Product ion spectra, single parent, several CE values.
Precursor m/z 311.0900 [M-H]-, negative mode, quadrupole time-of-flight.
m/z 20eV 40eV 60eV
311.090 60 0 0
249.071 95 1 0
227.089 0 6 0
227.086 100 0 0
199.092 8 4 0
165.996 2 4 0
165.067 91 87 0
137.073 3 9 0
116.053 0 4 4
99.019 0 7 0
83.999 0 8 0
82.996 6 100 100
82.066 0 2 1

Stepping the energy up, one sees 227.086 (C10H15N2O2S-) lose its lead to 82.996 (C4H3S-).
- What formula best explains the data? C14H20N2O2S2
- Structure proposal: CCSC1CCCC1NC(=O)CNC(=O)c1cccs1
